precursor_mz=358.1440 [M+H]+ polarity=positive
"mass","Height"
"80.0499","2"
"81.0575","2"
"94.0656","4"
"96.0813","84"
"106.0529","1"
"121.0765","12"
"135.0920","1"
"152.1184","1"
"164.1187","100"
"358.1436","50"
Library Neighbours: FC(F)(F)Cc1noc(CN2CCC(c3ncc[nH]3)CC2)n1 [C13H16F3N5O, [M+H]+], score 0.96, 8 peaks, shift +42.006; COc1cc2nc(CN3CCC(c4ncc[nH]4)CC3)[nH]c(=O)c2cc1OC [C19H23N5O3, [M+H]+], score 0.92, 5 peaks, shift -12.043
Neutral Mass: 357.1356
Formula: C18H20ClN5O
Precursor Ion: C18H21ClN5O+
Smiles: Clc1cccc(-c2noc(CCN3CCC(c4ncc[nH]4)CC3)n2)c1
Instrument: Bruker timsTOF Pro 2
Collision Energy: 20/40/60 eV combined
Ccs: 254.8
